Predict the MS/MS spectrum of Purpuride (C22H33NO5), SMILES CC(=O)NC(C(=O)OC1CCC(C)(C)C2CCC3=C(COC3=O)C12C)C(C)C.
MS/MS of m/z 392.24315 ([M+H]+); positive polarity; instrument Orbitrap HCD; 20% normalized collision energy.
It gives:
114.09139=152|118.08637=43|142.08652=96|160.09703=261|205.15907=25
233.15416=999
